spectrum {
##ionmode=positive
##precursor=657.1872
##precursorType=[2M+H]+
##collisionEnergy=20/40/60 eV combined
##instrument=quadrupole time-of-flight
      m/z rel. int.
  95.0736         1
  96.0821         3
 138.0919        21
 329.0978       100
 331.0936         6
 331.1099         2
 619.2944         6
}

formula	C14H17FN2O4S
precursor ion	C28H35F2N4O8S2+
smiles	Cc1noc(C)c1CC(C)NS(=O)(=O)c1cc(O)cc(F)c1
